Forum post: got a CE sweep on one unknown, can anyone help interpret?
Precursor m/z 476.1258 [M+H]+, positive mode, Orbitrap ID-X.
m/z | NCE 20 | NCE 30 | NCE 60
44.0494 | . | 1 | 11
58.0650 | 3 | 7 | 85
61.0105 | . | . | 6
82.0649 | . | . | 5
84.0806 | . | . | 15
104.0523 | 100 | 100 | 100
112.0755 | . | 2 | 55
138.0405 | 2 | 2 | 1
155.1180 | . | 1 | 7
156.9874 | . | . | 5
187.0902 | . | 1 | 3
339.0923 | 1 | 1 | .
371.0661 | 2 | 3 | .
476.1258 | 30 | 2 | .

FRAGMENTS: 112.0755 C6H10NO+, 104.0523 C4H10NS+, 84.0806 C5H10N+, 58.0650 C3H8N+, 44.0494 C2H6N+
FORMULA: C20H30ClN3O2S3
SMILES: CN(C)CCSSCCNC(=O)C1CCN(C(=O)CSc2ccc(Cl)cc2)CC1
NAME: 6H05
